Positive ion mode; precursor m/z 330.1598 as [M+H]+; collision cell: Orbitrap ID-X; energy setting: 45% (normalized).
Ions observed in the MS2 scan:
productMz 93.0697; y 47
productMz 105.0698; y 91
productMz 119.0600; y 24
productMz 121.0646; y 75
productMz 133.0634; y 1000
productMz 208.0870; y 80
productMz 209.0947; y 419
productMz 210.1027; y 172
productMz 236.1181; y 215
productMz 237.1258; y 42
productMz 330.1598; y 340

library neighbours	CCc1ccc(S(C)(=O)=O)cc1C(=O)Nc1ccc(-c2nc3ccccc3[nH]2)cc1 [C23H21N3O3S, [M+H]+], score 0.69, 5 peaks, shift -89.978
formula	C21H19N3O
fragments	236.1181 C15H14N3+, 209.0947 C13H11N3+, 133.0634 C7H7N3+
groups	aniline nitrogen; benzene ring; imidazole
smiles	c1ccc(Nc2nc3ccccc3n2CCOc2ccccc2)cc1
